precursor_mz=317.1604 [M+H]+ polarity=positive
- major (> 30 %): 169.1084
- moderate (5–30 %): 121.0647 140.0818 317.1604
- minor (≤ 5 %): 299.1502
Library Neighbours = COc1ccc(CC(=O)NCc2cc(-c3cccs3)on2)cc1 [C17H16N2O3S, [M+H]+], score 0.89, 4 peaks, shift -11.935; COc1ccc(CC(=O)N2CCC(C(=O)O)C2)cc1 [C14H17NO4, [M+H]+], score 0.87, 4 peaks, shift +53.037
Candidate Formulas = C16H20N4O3 (-1.3 ppm), C8H22ClFN8O2 (-2.2 ppm), C16H23ClF2N2 (+4.2 ppm), C13H21FN4O4 (-4.9 ppm); 20 CHNOPSFCl formulas within 5 ppm
Formula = C16H20N4O3
Smiles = Cc1ccc(CC(=O)N2CCCC(c3n[nH]c(=O)[nH]3)C2)cc1O
Instrument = Orbitrap ID-X
Collision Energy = 30% (normalized)
